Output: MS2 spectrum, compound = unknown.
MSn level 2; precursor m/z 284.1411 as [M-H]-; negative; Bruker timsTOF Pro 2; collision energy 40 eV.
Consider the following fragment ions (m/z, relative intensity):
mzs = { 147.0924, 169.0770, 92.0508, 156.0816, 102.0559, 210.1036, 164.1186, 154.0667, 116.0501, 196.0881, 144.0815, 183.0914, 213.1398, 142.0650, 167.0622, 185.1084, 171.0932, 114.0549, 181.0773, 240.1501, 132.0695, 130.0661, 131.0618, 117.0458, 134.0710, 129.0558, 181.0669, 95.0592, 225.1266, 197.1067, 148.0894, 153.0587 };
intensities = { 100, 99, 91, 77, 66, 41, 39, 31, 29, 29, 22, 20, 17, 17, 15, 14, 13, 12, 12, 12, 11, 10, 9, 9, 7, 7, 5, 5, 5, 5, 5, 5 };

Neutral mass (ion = [M-H]-): 284.1411 + 1.0073 = 285.1484 Da.
Even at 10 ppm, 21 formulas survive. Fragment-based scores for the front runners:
C7H21FN7O2P +1.9 ppm, 86%
C16H19N3O2 +2.3 ppm, 99%
C9H16FN9O +7.7 ppm, 95%
In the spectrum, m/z 240.1501 is attributed to C15H18N3- from C16H19N3O2, which C9H16FN9O cannot reproduce.
Consensus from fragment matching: C16H19N3O2 (+2.3 ppm error, RDBE 9).
Top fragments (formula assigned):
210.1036 C13H12N3-, loss of C3H6O2 (methyl acetate or propionic acid)
196.0881 C12H10N3-, loss of C4H8O2
169.0770 C11H9N2-, loss of C5H9NO2
164.1186 C9H14N3-, loss of C7H4O2
156.0816 C11H10N-, loss of C5H8N2O2
154.0667 C11H8N-, loss of C5H10N2O2
147.0924 C9H11N2-, loss of C7H7NO2
102.0559 C4H8NO2-, loss of C12H10N2
92.0508 C6H6N-, loss of C10H12N2O2
Here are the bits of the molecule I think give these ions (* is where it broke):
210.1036 *C(*)N1CCc2c(cnn2-c2ccccc2)C1
196.0881 *N1CCc2c(cnn2-c2ccccc2)C1
164.1186 *C(CC)N1CCc2c(cnn2*)C1
102.0559 *N(*)C(CC)C(=O)O
Assigned: 2-{1-phenyl-1H,4H,5H,6H,7H-pyrazolo[4,3-c]pyridin-5-yl}butanoic acid / C16H19N3O2 / CCC(C(=O)O)N1CCc2c(cnn2-c2ccccc2)C1
Closely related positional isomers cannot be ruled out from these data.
